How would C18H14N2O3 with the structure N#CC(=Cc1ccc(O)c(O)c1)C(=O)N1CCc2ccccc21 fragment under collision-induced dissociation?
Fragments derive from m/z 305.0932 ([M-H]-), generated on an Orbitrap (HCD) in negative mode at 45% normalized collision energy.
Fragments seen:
(186.019 | 3) [C10H4NO3-]
(160.016 | 3) [C9H4O3-]
(159.032 | 26) [C9H5NO2-]
(131.037 | 7) [C8H5NO-]
(65.998 | 100)
